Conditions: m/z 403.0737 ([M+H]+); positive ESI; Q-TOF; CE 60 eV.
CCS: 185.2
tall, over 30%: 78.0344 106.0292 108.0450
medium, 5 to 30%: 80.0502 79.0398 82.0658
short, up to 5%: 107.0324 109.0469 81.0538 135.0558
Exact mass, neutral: 402.0650
Which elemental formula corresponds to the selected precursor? C19H17Cl2N4O2+
Fragment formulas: 108.0450 C6H6NO+; 106.0292 C6H4NO+; 82.0658 C5H8N+; 80.0502 C5H6N+; 78.0344 C5H4N+
Identify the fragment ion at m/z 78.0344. C5H4N+
Q: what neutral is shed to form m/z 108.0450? C13H11Cl2N3O
Empirical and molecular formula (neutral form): C19H16Cl2N4O2
Rings/DBs: 13
functional_groups: amide, benzene ring, pyridine, piperidine, aryl chloride
Assigned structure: O=C(c1cccnc1)N1CCC(c2nc(-c3c(Cl)cccc3Cl)no2)CC1
